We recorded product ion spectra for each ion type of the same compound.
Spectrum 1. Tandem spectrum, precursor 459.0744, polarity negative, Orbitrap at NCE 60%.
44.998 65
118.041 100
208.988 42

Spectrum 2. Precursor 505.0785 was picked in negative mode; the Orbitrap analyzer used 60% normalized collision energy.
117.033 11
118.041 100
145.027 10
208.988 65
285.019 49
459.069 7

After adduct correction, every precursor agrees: 460.0817 from 459.0744 as [M-H]-, 460.0803 from 505.0785 as [M+HCOO]-.
Formula: C21H15F3N4O3S
Fragments: from the [M-H]- precursor, 118.041 C6H4N3-
Smiles: O=C(NCc1ccc(S(=O)(=O)c2cccc(C(F)(F)F)c2)cc1)c1cnc2[nH]ncc2c1
